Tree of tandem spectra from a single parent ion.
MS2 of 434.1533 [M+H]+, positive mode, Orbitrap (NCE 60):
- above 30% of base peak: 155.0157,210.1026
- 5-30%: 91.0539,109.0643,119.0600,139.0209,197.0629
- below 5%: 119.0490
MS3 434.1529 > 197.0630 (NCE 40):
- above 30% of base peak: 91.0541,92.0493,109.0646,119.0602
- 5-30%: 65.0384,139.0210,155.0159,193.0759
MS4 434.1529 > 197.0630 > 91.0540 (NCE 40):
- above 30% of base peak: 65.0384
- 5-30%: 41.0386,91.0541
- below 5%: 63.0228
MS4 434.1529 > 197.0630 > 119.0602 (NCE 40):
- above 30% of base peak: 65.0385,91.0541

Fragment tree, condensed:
C24H24N3O3S+ -(C14H11N3O)-> C10H13O2S+ -(C3H6O2S)-> C7H7+
Based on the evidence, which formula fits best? C24H23N3O3S
Propose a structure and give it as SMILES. Cc1ccc(S(=O)(=O)CCCC(=O)Nc2ccccc2-c2nc3ccccc3[nH]2)cc1
